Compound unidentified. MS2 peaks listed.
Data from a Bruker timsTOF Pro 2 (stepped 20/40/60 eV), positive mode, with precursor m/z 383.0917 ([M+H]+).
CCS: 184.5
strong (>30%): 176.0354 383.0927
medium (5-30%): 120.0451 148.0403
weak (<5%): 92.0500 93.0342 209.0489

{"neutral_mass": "382.0833", "formula": "C19H15ClN4O3", "rdbe": "14", "smiles": "Cc1cc(NC(=O)c2cccc3c2oc(=O)n3C)n(-c2ccc(Cl)cc2)n1"}
